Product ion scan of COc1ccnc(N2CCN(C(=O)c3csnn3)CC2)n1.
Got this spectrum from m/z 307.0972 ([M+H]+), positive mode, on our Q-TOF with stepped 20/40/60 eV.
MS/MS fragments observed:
strong (>30%): 307.097 [C12H15N6O2S+] 279.091 195.125 [C9H15N4O+] 193.109 [C9H13N4O+] 178.098 [C9H12N3O+] 152.082 [C7H10N3O+] 84.974
medium (5-30%): 251.096 237.081 221.103 [C10H13N4O2+] 128.017 109.040 [C5H5N2O+]
